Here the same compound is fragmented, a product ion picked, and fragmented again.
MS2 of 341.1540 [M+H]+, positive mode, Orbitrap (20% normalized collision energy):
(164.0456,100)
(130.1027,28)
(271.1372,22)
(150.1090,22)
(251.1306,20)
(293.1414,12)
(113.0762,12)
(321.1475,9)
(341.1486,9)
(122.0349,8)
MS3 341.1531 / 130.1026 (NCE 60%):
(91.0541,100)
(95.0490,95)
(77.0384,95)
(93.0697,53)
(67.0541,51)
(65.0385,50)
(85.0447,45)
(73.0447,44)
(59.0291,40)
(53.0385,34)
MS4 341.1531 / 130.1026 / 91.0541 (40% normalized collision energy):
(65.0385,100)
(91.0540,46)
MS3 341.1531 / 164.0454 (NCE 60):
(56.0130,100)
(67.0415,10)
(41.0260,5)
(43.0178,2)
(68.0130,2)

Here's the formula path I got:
C14H19F2N6O2+, minus C7H6FN5O2 gives C7H13FN+, minus FH6N gives C7H7+
1. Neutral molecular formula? C14H18F2N6O2
2. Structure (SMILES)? c1(C(=O)NCC2CCC(F)(F)CC2)cn(Cc2noc(C)n2)nn1
3. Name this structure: N-[(4,4-difluorocyclohexyl)methyl]-1-[(5-methyl-1,2,4-oxadiazol-3-yl)methyl]-1H-1,2,3-triazole-4-carboxamide
